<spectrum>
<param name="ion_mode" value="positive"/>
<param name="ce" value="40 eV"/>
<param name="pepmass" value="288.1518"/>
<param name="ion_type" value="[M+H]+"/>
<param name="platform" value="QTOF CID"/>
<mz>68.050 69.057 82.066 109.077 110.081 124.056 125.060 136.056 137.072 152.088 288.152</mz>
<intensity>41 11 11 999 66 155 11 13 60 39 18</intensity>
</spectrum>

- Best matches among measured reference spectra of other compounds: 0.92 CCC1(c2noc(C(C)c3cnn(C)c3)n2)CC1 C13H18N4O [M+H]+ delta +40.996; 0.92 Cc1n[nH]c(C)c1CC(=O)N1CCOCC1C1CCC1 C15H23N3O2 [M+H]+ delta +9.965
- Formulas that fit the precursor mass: C14H23FNO2P (-1.8 ppm), C8H20ClF2N7 (+2.9 ppm), C16H18FN3O (+3.9 ppm), C11H24F2NO3P (-5.8 ppm); 16 CHNOPSFCl formulas within 10 ppm
- What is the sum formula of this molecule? C16H18FN3O
- Annotated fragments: 137.072 C7H9N2O+, 124.056 C7H7FN+, 68.050 C4H6N+
- Present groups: amide, benzene ring, pyrazole, aryl fluoride
- Give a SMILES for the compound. Cc1nn(C)cc1CC(=O)N1CCCc2c(F)cccc21
- Record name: 2-(1,3-dimethyl-1H-pyrazol-4-yl)-1-(5-fluoro-1,2,3,4-tetrahydroquinolin-1-yl)ethan-1-one
